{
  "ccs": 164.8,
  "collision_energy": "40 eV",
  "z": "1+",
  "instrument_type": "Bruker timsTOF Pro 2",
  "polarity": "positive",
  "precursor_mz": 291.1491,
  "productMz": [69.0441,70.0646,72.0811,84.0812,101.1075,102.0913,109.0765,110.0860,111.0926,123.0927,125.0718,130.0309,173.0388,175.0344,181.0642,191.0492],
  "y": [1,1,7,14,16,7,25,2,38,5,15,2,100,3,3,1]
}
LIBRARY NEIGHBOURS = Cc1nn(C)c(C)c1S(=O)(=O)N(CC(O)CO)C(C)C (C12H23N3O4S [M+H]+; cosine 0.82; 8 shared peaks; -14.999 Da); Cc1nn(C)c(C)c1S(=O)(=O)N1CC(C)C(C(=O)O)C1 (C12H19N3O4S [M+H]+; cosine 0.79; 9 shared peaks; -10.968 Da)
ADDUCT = [M+H]+
NEUTRAL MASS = 290.1413
FORMULA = C11H22N4O3S
FRAGMENTS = 173.0388 C6H9N2O2S+; 111.0926 C6H11N2+; 109.0765 C6H9N2+
GROUPS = alcohol, tertiary amine, sulfonamide, pyrazole
SMILES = Cc1nn(C)c(C)c1S(=O)(=O)NC(CO)CN(C)C
